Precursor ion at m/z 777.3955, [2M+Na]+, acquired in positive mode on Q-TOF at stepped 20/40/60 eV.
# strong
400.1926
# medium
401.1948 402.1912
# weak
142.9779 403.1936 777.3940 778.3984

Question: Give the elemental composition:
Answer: C21H31NO3S
Question: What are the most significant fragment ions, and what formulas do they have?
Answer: 400.1926 C21H31NNaO3S+
Question: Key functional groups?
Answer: amide, sulfone, benzene ring, piperidine
Question: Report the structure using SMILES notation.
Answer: O=C(CCS(=O)(=O)C1CCCC1)N1CCC(CCc2ccccc2)CC1
Question: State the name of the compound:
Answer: 3-(cyclopentanesulfonyl)-1-[4-(2-phenylethyl)piperidin-1-yl]propan-1-one
